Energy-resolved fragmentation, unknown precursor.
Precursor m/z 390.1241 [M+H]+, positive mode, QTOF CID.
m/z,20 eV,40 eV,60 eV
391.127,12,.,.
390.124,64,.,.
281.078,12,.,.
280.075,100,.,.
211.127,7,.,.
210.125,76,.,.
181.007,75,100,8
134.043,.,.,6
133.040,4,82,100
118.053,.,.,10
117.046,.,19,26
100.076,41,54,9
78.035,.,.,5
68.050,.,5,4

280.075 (C12H14N3O3S+) dominates at low energy and 133.040 (C7H5N2O+) at high energy.
Formula	C17H19N5O4S
Smiles	COC1CC(c2nc(C3CC3)no2)N(S(=O)(=O)c2c[nH]c3ncccc23)C1
